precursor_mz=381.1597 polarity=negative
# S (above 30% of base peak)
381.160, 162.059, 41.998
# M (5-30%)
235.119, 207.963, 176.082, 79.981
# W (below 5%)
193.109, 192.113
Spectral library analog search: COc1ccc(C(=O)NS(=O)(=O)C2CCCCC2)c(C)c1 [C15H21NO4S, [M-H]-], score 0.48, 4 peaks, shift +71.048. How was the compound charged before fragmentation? [M-H]-. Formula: C17H26N4O4S. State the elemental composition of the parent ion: C17H25N4O4S-. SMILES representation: CC(=O)NCC1CCn2ncc(C(=O)NS(=O)(=O)C3CCCCC3)c2C1. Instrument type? Orbitrap ID-X. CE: NCE 45.
